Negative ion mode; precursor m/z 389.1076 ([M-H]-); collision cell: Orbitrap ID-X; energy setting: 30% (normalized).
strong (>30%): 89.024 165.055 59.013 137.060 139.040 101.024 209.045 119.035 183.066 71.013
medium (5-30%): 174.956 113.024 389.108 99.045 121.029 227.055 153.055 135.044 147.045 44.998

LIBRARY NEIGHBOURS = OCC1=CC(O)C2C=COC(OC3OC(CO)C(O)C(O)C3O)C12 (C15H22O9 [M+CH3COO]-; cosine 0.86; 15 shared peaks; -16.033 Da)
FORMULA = C16H22O11
FRAGMENTS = 165.055 C9H9O3-, 139.040 C7H7O3-, 137.060 C8H9O2-, 89.024 C3H5O3-, 59.013 C2H3O2-
NP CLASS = Terpenoids; Monoterpenoids
SMILES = O=C(O)C1=COC(OC2OC(CO)C(O)C(O)C2O)C2C(CO)=CC(O)C12
NAME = Deacetylasperulosidic acid
MAIN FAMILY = Rubiaceae
